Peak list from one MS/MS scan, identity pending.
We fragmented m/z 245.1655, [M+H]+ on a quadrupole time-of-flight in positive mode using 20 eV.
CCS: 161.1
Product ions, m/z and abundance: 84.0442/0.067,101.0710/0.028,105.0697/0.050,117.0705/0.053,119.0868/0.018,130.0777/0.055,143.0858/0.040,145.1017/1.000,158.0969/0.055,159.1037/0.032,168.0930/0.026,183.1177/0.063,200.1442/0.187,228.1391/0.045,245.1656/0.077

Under [M+H]+, neutral M equals 245.1655 - 1.0073 = 244.1582 Da.
6 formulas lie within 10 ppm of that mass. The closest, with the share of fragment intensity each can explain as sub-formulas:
C12H21FN2O2 -2.0 ppm, 24%
C15H20N2O +2.7 ppm, 100%
C10H20F4N2 +8.0 ppm, 3%
C8H17FN8 +9.0 ppm, 83%
Evidence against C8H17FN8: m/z 200.1442 is matched only by C14H18N+ from C15H20N2O.
Chosen: C15H20N2O. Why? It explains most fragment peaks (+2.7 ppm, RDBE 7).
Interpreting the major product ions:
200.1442 C14H18N+, loss of formamide (or NH3 + CO) (CH3NO)
183.1177 C14H15+, loss of CH6N2O
158.0969 C11H12N+, loss of C4H9NO
145.1017 C11H13+, loss of C4H8N2O
130.0777 C10H10+, loss of C5H11N2O
117.0705 C9H9+, loss of C6H12N2O
84.0442 C4H6NO+, loss of C11H15N
Suggested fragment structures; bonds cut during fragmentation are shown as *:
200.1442 *C1(NC2CC(c3cccc(C)c3)C2)CC1
158.0969 *NC1CC(c2cccc(C)c2)C1
145.1017 *C1CC(c2cccc(C)c2)C1
130.0777 *c1cccc(C2CC(*)C2)c1
Taken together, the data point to 1-{[3-(3-methylphenyl)cyclobutyl]amino}cyclopropane-1-carboxamide (C15H20N2O; Cc1cccc(C2CC(NC3(C(N)=O)CC3)C2)c1).
Stereoisomers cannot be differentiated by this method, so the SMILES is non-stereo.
